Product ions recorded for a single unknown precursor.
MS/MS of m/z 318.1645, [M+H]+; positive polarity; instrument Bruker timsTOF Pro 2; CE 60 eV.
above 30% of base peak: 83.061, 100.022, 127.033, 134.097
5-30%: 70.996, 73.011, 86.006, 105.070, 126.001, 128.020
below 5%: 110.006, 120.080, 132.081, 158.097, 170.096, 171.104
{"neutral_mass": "317.1562", "precursor_ion": "C17H24N3OS+", "formula": "C17H23N3OS", "rdbe": "8", "name": "N-(4-{[(2,5-dimethylphenyl)(ethyl)amino]methyl}-1,3-thiazol-2-yl)-N-methylacetamide", "smiles": "CCN(Cc1csc(N(C)C(C)=O)n1)c1cc(C)ccc1C"}
